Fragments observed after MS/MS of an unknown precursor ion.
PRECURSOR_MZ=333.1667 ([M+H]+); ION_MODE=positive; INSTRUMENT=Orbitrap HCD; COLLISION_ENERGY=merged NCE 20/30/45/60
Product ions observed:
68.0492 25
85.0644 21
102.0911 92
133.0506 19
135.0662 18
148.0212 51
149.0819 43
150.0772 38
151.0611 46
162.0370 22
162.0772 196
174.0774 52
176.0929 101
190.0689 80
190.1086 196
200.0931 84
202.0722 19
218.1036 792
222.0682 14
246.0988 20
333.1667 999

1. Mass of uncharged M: 332.1597
2. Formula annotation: C15H20N6O3
3. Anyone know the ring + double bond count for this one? 9
4. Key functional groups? amide; aniline nitrogen; morpholine; imidazole; pyrimidine
5. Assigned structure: C1C(C(=O)N2CCOCC2)OCCN1c1ncnc2c1ncn2C
